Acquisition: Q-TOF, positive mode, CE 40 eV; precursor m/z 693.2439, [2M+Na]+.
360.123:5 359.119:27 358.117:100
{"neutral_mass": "335.1270", "formula": "C19H17N3O3", "precursor_ion": "C38H34N6NaO6+"}
